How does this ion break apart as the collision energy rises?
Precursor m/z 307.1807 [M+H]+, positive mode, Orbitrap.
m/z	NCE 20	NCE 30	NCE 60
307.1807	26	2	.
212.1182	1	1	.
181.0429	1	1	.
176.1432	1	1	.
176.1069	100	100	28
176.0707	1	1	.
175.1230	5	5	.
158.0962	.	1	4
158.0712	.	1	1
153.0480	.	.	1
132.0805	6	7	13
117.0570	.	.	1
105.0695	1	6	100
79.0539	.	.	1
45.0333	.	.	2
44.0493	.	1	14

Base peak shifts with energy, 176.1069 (C11H14NO+) first, then 105.0695 (C8H9+) at the top of the ramp.
- Deduce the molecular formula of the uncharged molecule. C20H22N2O
- Structure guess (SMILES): Cc1cccc(CC(=O)NCCn2c(C)cc3ccccc32)c1
